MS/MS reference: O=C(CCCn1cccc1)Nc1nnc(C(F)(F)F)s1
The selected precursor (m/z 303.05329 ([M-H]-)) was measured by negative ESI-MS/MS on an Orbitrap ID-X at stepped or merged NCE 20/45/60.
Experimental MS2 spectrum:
#Mass	Height	assignment
57.97523	17
66.03442	34	C4H4N-
109.00152	12
109.04027	12
167.98469	25	C3HF3N3S-
176.08260	31
303.05333	100	C11H10F3N4OS-
